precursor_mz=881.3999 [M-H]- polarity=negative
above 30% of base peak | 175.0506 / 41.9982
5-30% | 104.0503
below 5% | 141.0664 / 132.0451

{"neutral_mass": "882.4065", "formula": "C49H54N8O8", "diagnostic_ions": "41.9982 = cyanate", "rdbe": "27", "smiles": "c1(-c2ccc3c(c2)COc2cc4c(ccc5[nH]c(C6CCC(C)N6C(=O)C(NC(=O)OC)C(C)C)nc54)cc2-3)cnc(C2CC(COC)CN2C(=O)C(NC(=O)OC)c2ccccc2)[nH]1", "name": "Velpatasvir", "instrument": "Orbitrap ID-X, MSn scans merged into one pseudo-MS2", "collision_energy": "stepped or merged NCE 20/30/40/60"}
